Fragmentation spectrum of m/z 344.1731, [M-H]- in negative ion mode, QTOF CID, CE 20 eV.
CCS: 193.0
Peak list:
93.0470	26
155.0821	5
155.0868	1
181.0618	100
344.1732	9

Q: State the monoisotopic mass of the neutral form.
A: 345.1801
Q: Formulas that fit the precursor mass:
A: C17H23N5O3 (+0.8 ppm), C10H28FN7OS2 (+6.7 ppm), C10H28N5O6P (+7.7 ppm); 37 CHNOPSFCl formulas within 10 ppm
Q: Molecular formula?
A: C17H23N5O3
Q: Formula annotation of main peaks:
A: 155.0821 C7H11N2O2-; 93.0470 C5H5N2-
Q: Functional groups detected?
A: urea; pyridine
Q: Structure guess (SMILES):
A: CC(C)c1noc(C(NC(=O)Nc2cccnc2)C2CCOCC2)n1
